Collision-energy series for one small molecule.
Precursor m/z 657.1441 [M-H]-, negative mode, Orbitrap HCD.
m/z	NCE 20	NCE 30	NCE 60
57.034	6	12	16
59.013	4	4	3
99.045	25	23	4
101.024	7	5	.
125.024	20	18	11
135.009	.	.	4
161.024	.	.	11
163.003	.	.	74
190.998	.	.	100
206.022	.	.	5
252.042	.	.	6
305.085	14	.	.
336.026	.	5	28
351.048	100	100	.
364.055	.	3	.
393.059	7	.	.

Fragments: 351.048 C19H11O7-, 336.026 C18H8O7-, 305.085 C12H17O9-, 161.024 C9H5O3-, 125.024 C6H5O3-, 99.045 C5H7O2-, 57.034 C3H5O-
Formula: C31H30O16
Class: Coumarin glycosides
Np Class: Shikimates and Phenylpropanoids / Coumarins / Simple coumarins
Name: HY-N8128
Smiles: COc1cc2cc(Oc3ccc4ccc(=O)oc4c3)c(=O)oc2cc1OC1OC(COC(=O)CC(C)(O)CC(=O)O)C(O)C(O)C1O
